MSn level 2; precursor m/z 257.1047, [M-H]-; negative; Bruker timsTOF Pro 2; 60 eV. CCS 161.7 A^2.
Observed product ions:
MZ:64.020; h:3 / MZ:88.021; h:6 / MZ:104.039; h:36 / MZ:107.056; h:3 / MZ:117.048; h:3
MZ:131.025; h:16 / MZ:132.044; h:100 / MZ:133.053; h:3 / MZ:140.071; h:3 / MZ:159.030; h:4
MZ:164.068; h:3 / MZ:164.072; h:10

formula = C13H14N4O2
smiles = O=C(Nc1ccc2[nH]nnc2c1)C1CC2CCC1O2
